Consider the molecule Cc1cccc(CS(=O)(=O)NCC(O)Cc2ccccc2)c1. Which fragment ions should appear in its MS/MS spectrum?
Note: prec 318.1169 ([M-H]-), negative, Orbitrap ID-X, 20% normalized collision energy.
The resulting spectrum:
strong (>30%): 226.0547 318.1175 300.1070
medium (5-30%): 169.0332 63.9625
weak (<5%): 184.0442
